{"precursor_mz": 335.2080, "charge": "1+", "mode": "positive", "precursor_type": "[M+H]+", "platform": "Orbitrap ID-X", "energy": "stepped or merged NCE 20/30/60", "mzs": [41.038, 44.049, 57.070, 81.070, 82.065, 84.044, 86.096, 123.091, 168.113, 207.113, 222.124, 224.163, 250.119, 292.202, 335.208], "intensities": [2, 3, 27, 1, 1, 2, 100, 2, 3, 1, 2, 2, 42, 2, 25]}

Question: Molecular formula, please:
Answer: C17H26N4O3
Question: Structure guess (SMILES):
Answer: CC(C)CN1CC(C(=O)N2CCC(Cc3ncon3)CC2)CC1=O
